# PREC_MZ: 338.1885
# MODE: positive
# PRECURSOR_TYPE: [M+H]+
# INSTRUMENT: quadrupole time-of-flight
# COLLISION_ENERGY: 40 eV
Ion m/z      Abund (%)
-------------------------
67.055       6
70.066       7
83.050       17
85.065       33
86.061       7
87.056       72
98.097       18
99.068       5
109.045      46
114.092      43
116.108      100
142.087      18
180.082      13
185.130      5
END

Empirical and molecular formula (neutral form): C17H24FN3O3
What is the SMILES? O=C(NCCNC(=O)Cc1ccc(F)cc1)N(C)CC1CCCO1
